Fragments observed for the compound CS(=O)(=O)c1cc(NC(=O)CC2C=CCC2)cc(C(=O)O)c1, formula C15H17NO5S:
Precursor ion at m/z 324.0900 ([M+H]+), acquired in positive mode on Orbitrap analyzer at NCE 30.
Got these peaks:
55.0539/44% = C4H7+
67.0538/95% = C5H7+
81.0695/43% = C6H9+
83.0851/100% = C6H11+
99.0801/20%
120.0803/43%
240.0320/29% = C10H10NO4S+
242.0112/43% = C9H8NO5S+
258.0423/8% = C10H12NO5S+
282.0791/53% = C13H16NO4S+
324.0895/23% = C15H18NO5S+
